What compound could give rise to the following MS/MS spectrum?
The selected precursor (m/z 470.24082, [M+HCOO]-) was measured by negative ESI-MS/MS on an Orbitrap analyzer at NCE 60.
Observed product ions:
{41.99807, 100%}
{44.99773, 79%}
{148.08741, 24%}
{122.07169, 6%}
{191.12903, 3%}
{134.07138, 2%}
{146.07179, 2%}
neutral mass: 425.2427
precursor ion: C24H32N5O5-
fragments: 148.08741 C8H10N3-; 122.07169 C6H8N3-; 41.99807 CNO-
diagnostic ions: 41.99807 = cyanate
formula: C23H31N5O3
rdbe: 11
groups: amide; methoxy; aniline nitrogen; benzene ring; piperazine
smiles: COc1ccccc1CC(C)CC(=O)N1CCN(c2nnc(C)c(C)c2C(N)=O)CC1
